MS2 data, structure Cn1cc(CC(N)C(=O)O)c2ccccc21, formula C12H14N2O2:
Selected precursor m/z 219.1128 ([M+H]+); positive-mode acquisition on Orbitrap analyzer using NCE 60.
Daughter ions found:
-----
91.0541 | 20
115.0542 | 31 = C9H7+
117.0573 | 46 = C8H7N+
132.0809 | 100 = C9H10N+
143.0731 | 49 = C10H9N+
144.0809 | 21 = C10H10N+
156.0810 | 30 = C11H10N+
157.0889 | 76 = C11H11N+
-----
